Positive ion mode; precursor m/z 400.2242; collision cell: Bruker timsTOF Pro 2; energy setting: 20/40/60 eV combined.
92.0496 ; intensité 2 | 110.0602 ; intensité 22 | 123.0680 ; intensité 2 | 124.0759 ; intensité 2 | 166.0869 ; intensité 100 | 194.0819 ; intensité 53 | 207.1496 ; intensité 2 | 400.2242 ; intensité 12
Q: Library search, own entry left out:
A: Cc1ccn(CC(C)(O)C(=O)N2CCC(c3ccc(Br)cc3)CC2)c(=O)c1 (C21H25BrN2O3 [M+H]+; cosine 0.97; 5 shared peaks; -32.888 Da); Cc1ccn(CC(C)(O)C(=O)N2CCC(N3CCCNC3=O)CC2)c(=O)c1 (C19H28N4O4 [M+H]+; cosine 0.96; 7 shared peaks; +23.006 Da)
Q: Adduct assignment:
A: [M+H]+
Q: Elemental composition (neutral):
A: C22H29N3O4
Q: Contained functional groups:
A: amide; alcohol; aniline nitrogen; benzene ring; pyridine; piperazine
Q: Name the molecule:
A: 1-{3-[4-(2-ethoxyphenyl)piperazin-1-yl]-2-hydroxy-2-methyl-3-oxopropyl}-4-methyl-1,2-dihydropyridin-2-one
Q: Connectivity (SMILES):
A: CCOc1ccccc1N1CCN(C(=O)C(C)(O)Cn2ccc(C)cc2=O)CC1
